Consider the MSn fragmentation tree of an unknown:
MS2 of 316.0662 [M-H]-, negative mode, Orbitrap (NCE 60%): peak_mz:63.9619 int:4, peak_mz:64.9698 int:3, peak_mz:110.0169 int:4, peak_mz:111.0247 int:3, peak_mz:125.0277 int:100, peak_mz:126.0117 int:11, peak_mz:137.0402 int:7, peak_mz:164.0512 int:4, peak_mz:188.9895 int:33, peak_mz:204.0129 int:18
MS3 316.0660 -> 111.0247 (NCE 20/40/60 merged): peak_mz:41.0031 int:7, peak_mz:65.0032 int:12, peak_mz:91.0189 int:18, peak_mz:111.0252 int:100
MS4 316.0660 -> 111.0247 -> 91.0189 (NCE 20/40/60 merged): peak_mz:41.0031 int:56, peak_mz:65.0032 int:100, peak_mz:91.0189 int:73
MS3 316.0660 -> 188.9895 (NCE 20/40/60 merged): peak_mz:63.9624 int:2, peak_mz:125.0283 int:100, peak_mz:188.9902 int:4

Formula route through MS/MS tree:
C13H15FNO5S- -(C7H11NO4S)-> C6H4FO- -(FH)-> C6H3O-
{"formula": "C13H16FNO5S", "smiles": "O=S(=O)(NC1CCC(C(=O)O)C1)c1ccc(OC)c(F)c1", "name": "rac-(1R,3S)-3-(3-fluoro-4-methoxybenzenesulfonamido)cyclopentane-1-carboxylic acid"}
